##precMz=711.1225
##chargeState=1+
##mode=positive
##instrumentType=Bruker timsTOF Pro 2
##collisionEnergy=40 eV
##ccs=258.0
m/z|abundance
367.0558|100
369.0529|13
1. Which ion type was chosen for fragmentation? [2M+Na]+
2. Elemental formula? C14H17FN2O3S2
3. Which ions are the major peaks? 367.0558 C14H17FN2NaO3S2+
